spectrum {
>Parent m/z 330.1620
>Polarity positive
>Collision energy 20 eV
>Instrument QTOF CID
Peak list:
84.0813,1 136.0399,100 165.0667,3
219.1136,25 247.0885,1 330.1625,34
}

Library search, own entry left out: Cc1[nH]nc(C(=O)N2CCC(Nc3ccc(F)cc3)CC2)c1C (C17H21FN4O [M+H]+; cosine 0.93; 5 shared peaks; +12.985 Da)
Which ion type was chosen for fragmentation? [M+H]+
Molecular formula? C18H20FN3O2
Top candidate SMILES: COc1ncccc1C(=O)N1CCC(Nc2ccc(F)cc2)CC1
